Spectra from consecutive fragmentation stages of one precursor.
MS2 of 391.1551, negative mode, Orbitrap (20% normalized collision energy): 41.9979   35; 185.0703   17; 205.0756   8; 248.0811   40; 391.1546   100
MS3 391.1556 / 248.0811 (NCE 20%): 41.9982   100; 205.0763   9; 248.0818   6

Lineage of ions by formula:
C25H19N4O-, minus C10H9N gives C15H10N3O-
Q: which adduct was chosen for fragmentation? [M-H]-
Which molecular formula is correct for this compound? C25H20N4O
Putative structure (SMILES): O=C(NCCc1c[nH]c2ccccc12)c1cc(-c2ccccn2)nc2ccccc12
